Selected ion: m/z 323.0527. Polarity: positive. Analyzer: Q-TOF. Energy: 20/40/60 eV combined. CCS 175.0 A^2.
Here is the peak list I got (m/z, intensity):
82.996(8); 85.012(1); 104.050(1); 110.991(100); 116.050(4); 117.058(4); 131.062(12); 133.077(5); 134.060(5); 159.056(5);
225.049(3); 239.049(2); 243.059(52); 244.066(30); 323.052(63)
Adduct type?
[M+H]+
Monoisotopic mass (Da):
322.0446
Elemental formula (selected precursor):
C14H15N2O3S2+
Which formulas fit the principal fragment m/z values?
244.066 C13H12N2OS+; 243.059 C13H11N2OS+; 159.056 C9H7N2O+; 134.060 C8H8NO+; 133.077 C8H9N2+; 131.062 C8H7N2+; 110.991 C5H3OS+; 82.996 C4H3S+
Can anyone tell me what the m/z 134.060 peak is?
C8H8NO+
Fragment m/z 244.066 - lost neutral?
CH3O2S
Give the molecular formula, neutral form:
C14H14N2O3S2
What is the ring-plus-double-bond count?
9
What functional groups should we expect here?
amide, aniline nitrogen, sulfonamide, benzene ring, thiophene
Best-matching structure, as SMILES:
CS(=O)(=O)N1CCc2c(NC(=O)c3ccsc3)cccc21
